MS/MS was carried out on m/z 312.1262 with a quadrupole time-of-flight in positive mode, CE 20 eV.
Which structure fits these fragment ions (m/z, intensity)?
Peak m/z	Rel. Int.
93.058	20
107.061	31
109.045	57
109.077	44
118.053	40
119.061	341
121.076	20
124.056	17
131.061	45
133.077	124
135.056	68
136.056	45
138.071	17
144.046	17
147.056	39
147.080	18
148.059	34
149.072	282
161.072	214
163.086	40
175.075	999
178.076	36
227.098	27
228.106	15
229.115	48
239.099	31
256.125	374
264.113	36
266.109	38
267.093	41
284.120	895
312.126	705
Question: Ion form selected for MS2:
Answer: [M+H]+
Question: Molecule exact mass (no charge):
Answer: 311.1182
Question: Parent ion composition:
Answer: C16H15FN5O+
Question: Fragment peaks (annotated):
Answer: 178.076 C9H9FN3+, 135.056 C7H7N2O+, 119.061 C7H7N2+, 109.077 C6H9N2+, 109.045 C7H6F+, 107.061 C6H7N2+
Question: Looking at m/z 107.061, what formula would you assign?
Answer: C6H7N2+
Question: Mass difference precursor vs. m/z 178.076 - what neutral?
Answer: C7H6N2O
Question: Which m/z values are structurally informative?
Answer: 109.045 = fluorobenzyl
Question: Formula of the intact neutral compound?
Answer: C16H14FN5O
Question: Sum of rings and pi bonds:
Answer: 12
Question: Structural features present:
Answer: amide; benzene ring; pyridine; aryl fluoride
Question: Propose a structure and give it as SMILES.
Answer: Cc1ncccc1NC(=O)c1cn(Cc2cccc(F)c2)nn1
